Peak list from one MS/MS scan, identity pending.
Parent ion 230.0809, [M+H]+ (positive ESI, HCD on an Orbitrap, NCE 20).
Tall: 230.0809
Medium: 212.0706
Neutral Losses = H2O (water) to 212.0706
Formula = C13H11NO3
Rdbe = 9
Smiles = Cc1cccc(-c2ccc(C(=O)O)c(=O)[nH]2)c1
